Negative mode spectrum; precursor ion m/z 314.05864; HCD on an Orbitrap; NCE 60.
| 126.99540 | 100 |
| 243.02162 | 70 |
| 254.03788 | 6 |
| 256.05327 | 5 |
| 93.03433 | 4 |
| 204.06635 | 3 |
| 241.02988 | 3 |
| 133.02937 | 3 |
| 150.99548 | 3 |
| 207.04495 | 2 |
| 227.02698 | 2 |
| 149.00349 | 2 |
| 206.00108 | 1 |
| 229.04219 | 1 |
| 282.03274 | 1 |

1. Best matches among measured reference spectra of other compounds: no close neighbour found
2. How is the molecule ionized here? [M-H]-
3. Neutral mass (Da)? 315.0662
4. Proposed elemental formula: C17H14ClNO3
5. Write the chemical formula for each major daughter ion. 254.03788 C15H9ClNO-, 243.02162 C14H8ClO2-, 126.99540 C6H4ClO-
6. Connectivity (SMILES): CN1CC(O)=C(c2ccccc2Oc2ccc(Cl)cc2)C1=O
